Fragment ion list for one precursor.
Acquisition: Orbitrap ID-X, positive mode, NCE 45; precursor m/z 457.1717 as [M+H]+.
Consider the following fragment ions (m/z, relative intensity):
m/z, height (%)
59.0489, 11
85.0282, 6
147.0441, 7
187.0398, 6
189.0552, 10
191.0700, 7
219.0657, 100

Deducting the [M+H]+ adduct from the precursor gives 457.1717 - 1.0073 = 456.1644 Da.
Accurate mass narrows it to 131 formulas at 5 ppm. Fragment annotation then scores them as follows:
C22H24N4O7 -0.2 ppm, 100%
C22H32O6S2 +0.9 ppm, 100%
C21H28O11 +2.8 ppm, 100%
Equal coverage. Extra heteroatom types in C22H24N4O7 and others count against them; C21H28O11 stands (+2.8 ppm, RDBE 8).
Formulas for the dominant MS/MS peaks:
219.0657 C12H11O4+, loss of C9H18O7
191.0700 C11H11O3+, loss of C10H18O8
189.0552 C11H9O3+, loss of C10H20O8
147.0441 C9H7O2+, loss of C12H22O9
59.0489 C3H7O+, loss of C18H22O10
Substructures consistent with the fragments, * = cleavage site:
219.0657 *C(O)C(*)c1cc2ccc(=O)oc2cc1OC
191.0700 *C(*)c1cc2ccc(=O)oc2cc1OC
189.0552 *C(*)c1cc2ccc(=O)oc2cc1OC
147.0441 *c1cc2ccc(=O)oc2cc1*
Pretty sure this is COc1cc2oc(=O)ccc2cc1C(OC1OC(CO)C(O)C(O)C1O)C(O)C(C)(C)O - formula checks out as C21H28O11.
